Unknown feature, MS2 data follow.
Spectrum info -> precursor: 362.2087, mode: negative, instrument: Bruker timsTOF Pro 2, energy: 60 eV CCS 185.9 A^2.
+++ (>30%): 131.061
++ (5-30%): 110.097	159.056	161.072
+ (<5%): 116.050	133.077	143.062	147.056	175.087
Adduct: [M+HCOO]-
Formula: C18H27N3O2
Groups: amide, aniline nitrogen, benzene ring, piperidine
Smiles: CC(=O)Nc1ccc(C)cc1NCC(=O)N1C(C)CCCC1C
